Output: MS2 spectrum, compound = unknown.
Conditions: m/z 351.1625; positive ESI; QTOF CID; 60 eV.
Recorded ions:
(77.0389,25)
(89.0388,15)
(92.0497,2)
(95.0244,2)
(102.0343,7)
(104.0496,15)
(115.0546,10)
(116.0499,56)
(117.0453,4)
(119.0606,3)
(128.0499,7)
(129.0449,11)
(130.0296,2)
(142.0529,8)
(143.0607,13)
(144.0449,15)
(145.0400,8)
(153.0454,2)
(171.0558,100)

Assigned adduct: [M+H]+. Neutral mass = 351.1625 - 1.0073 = 350.1552 Da.
61 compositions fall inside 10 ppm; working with C20H19FN4O (+2.7 ppm; RDBE 13).
So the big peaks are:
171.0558 C10H7N2O+, loss of C10H13FN2
143.0607 C9H7N2+, loss of C11H13FN2O
142.0529 C9H6N2+, loss of C11H14FN2O
129.0449 C8H5N2+, loss of C12H15FN2O
116.0499 C8H6N+, loss of C12H14FN3O
115.0546 C9H7+, loss of C11H13FN4O
104.0496 C7H6N+, loss of C13H14FN3O
89.0388 C7H5+, loss of C13H15FN4O
77.0389 C6H5+, loss of C14H15FN4O; phenyl
Which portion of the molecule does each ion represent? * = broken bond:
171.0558 *C(=O)c1cnn(-c2ccccc2)c1
143.0607 *c1cnn(-c2ccccc2)c1
142.0529 *c1cnn(-c2ccccc2)c1
77.0389 *c1ccccc1
Our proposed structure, O=C(c1cnn(-c2ccccc2)c1)N1CCN(c2ccccc2F)CC1, matches the formula C20H19FN4O.
